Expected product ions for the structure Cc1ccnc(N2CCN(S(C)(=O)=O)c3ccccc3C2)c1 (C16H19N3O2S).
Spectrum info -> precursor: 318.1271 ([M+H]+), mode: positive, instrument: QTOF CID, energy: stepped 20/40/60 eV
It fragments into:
faint (below 5%): 80.0503 [C5H6N+]	81.0579	117.0578 [C8H7N+]	121.0768 [C7H9N2+]	135.0922 [C8H11N2+]	238.1347 [C15H16N3+]	239.1418 [C15H17N3+] | moderate (5-30%): 92.0500 [C6H6N+]	106.0657 [C7H8N+]	108.0689 [C6H8N2+]	109.0765 [C6H9N2+]	133.0768 [C8H9N2+]	224.1191 [C14H14N3+] | intense (above 30% of base peak): 130.0657 [C9H8N+]	131.0732 [C9H9N+]	318.1281 [C16H20N3O2S+]
